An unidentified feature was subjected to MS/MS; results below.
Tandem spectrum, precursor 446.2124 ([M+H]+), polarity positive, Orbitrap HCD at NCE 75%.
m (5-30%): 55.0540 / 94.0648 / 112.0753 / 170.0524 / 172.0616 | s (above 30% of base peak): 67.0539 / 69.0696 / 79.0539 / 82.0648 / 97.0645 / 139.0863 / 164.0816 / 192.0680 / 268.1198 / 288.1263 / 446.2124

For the [M+H]+ case the neutral comes to 446.2124 - 1.0073 = 445.2051 Da.
Formula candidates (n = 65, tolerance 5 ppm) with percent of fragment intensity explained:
C20H32FN3O5S +1.0 ppm, 97%
C23H29ClFN5O +1.5 ppm, 100%
C22H29FN5O2P +1.9 ppm, 100%
C21H28FN7OS -2.0 ppm, 100%
C21H25F2N7O2 +3.0 ppm, 100%
Result: C21H25F2N7O2 (+3.0 ppm, RDBE 12). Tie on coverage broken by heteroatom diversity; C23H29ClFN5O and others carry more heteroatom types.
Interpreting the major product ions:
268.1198 C14H14N5O+, loss of C7H12F2N2O
97.0645 C6H9O+, loss of C15H17F2N7O
82.0648 C5H8N+, loss of C16H18F2N6O2
79.0539 C6H7+, loss of C15H19F2N7O2
67.0539 C5H7+, loss of C16H19F2N7O2
Verdict: C1OCC2CCC1N2c1nc(-c2cnc(N)cc2C(F)F)nc(N2C3CCC2COC3)n1 (formula C21H25F2N7O2).
